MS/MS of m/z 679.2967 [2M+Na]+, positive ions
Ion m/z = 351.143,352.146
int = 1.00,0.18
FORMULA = C17H20N4O3
PRECURSOR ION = C34H40N8NaO6+
FRAGMENTS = 351.143 C17H20N4NaO3+
INSTRUMENT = Bruker timsTOF Pro 2
COLLISION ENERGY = 40 eV
CCS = 272.3
